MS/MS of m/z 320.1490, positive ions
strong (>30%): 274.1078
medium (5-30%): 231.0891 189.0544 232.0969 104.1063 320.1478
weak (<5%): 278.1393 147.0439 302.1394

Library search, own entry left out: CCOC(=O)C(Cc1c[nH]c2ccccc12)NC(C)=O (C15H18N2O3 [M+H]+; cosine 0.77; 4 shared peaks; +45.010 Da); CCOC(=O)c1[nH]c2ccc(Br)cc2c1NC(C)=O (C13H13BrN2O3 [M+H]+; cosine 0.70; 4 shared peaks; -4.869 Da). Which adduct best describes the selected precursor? [M+H]+. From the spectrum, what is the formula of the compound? C17H21NO5. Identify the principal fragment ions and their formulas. 274.1078 C15H16NO4+; 232.0969 C13H14NO3+; 231.0891 C13H13NO3+; 189.0544 C11H9O3+; 104.1063 C5H14NO+. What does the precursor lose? C2H6O (ethanol) to 274.1078. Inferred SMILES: CCOCCCN1C(=O)C(O)=C(C(C)=O)C1c1ccc(O)cc1. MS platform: Orbitrap ID-X. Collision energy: NCE 20.
